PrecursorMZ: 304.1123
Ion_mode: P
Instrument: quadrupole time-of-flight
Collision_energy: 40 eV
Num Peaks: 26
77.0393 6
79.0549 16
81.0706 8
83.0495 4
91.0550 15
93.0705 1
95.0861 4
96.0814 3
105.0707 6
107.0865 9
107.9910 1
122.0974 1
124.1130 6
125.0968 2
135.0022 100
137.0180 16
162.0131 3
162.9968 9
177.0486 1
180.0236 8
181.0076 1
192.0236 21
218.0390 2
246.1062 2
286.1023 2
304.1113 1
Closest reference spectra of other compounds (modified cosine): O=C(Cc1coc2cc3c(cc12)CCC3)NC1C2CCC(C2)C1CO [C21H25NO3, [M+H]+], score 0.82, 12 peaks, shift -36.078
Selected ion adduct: [M+H]+
Formula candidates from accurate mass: C15H14F5N (+1.3 ppm), C15H17N3O2S (+2.9 ppm), C8H14FN9OS (+8.0 ppm); 44 CHNOPSFCl formulas within 10 ppm
Give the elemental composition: C15H17N3O2S
Formula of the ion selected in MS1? C15H18N3O2S+
Rings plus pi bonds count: 9
Compound: 6-{thieno[3,2-d]pyrimidine-4-carbonyl}-2-oxa-6-azaspiro[4.5]decane
Can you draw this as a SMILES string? O=C(c1ncnc2ccsc12)N1CCCCC12CCOC2
